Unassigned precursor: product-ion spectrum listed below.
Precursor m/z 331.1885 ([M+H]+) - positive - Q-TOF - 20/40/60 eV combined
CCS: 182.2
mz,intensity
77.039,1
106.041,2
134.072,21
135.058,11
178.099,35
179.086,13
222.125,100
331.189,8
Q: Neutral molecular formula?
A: C16H22N6O2
Q: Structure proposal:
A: CC1Cc2c(C(=O)NCCn3cnnc3C3CC3)n[nH]c2C(C)O1
